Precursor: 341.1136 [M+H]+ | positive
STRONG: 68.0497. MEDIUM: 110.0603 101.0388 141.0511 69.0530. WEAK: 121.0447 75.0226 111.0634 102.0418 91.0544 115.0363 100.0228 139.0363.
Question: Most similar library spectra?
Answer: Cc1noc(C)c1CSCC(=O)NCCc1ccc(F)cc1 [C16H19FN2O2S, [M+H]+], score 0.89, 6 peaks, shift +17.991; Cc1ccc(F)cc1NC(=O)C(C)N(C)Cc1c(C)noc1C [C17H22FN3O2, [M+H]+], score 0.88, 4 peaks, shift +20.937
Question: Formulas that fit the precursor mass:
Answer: C11H16N8O3S (-0.8 ppm), C11H21F5N2S2 (-0.9 ppm), C16H18F2N2O2S (+1.8 ppm), C10H20N4O7S (+3.1 ppm); 87 CHNOPSFCl formulas within 10 ppm
Question: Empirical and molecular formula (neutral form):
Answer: C16H18F2N2O2S
Question: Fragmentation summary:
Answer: 141.0511 C8H7F2+; 121.0447 C8H6F+; 110.0603 C6H8NO+; 101.0388 C8H5+; 68.0497 C4H6N+
Question: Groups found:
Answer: amide, thioether, benzene ring, aryl fluoride
Question: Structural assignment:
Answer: Cc1noc(C)c1CSCC(=O)NC(C)c1ccc(F)c(F)c1
Question: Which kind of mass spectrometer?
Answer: Bruker timsTOF Pro 2
Question: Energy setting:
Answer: 60 eV
Question: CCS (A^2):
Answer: 166.1
